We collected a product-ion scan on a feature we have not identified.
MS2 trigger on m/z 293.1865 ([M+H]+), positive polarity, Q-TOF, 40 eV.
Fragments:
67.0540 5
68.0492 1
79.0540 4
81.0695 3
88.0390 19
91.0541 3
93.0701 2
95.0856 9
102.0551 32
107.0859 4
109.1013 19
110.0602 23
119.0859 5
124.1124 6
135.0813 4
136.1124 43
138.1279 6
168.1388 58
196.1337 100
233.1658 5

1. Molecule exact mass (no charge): 292.1787
2. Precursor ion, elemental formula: C16H25N2O3+
3. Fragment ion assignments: 196.1337 C11H18NO2+; 168.1388 C10H18NO+; 136.1124 C9H14N+; 110.0602 C6H8NO+; 102.0551 C4H8NO2+
4. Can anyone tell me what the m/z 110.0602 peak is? C6H8NO+
5. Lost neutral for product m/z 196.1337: C5H7NO
6. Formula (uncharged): C16H24N2O3
7. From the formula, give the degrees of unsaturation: 6
8. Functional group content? ester; methoxy; tertiary amine; pyrrolidine
9. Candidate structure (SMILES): CCc1cnc(CN2C(C(=O)OC)CC3CCCCC32)o1
